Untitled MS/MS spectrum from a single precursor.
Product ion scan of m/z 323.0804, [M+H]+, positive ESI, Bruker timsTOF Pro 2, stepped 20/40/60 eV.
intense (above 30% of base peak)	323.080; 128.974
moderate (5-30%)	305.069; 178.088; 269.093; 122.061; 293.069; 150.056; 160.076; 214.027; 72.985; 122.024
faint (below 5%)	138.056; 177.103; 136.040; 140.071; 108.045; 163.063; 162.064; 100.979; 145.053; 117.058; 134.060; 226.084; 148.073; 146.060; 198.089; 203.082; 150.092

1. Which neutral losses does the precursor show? H2O (water) to 305.069
2. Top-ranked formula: C15H15ClN2O4
3. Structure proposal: COc1ccc(C2OCCC2NC(=O)c2ccc(Cl)o2)cn1
